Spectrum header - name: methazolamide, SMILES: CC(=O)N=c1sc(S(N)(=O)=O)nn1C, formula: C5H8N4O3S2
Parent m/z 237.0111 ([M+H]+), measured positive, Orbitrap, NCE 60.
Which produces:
intense (> 30 %): 57.0444 | moderate (5–30 %): 43.0177 [C2H3O+], 79.9797 [H2NO2S+], 116.0273 [C3H6N3S+], 195.0002 [C3H7N4O2S2+] | faint (≤ 5 %): 59.9899, 61.0103
